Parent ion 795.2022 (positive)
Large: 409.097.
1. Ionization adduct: [2M+Na]+
2. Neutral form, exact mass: 386.1067
3. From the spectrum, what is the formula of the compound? C23H15FN2O3
4. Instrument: Bruker timsTOF Pro 2
5. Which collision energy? 40 eV
6. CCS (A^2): 267.7
